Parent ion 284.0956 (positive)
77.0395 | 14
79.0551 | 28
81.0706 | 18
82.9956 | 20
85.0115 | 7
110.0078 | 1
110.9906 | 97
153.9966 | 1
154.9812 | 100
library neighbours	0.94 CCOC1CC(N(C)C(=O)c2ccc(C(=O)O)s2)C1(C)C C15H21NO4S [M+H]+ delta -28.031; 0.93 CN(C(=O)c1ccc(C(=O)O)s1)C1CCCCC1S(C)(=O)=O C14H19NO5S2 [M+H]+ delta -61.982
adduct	[M+H]+
candidate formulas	C13H15ClFN3O (-1.6 ppm), C13H17NO4S (+1.7 ppm), C8H18ClN5O2S (+4.8 ppm), C14H10FN5O (+4.9 ppm), C12H20Cl2FNO (-8.0 ppm); 26 CHNOPSFCl formulas within 10 ppm
formula	C13H17NO4S
smiles	C(CC1(NC(=O)c2ccc(C(=O)O)s2)CCC1)OC
instrument	Bruker timsTOF Pro 2
collision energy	60 eV
ccs	164.1
